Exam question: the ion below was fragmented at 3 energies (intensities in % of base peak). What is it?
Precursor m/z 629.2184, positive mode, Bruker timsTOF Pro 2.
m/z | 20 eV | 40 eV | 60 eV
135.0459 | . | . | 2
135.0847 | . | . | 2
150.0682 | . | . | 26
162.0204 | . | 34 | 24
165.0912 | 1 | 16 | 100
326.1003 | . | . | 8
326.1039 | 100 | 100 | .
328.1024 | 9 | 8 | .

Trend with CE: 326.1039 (C13H21NNaO5S+) dominant early, 165.0912 (C10H13O2+) dominant late.
The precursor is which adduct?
[2M+Na]+
Peak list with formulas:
326.1039 C13H21NNaO5S+, 165.0912 C10H13O2+, 162.0204 C3H9NNaO3S+, 150.0682 C9H10O2+
Formula:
C13H21NO5S
Structure, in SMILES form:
COCCS(=O)(=O)NC(C)c1cc(OC)ccc1OC
Which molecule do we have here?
N-[1-(2,5-dimethoxyphenyl)ethyl]-2-methoxyethane-1-sulfonamide
